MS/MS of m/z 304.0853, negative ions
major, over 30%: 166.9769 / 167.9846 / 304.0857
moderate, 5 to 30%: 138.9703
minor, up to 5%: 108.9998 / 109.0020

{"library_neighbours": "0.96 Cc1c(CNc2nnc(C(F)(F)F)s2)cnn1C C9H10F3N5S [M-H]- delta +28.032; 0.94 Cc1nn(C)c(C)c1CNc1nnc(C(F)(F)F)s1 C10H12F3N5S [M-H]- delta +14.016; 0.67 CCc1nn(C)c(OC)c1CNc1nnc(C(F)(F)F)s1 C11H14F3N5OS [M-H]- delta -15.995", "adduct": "[M-H]-", "neutral_mass": "305.0922", "formula": "C11H14F3N5S", "fragments": "167.9846 C3HF3N3S-", "smiles": "CCn1nc(C)c(CNc2nnc(C(F)(F)F)s2)c1C", "name": "N-[(1-ethyl-3,5-dimethyl-1H-pyrazol-4-yl)methyl]-5-(trifluoromethyl)-1,3,4-thiadiazol-2-amine", "instrument": "Bruker timsTOF Pro 2", "collision_energy": "20 eV", "ccs": "168.3"}
